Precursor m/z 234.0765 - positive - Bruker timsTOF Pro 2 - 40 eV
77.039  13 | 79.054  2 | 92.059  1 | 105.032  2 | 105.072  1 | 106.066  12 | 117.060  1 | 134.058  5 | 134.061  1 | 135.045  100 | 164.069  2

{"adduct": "[M+H-H2O]+", "neutral_mass": "251.0794", "formula": "C12H13NO5", "precursor_ion": "C12H12NO4+", "smiles": "O=C(O)CCNC(=O)Cc1ccc2c(c1)OCO2"}
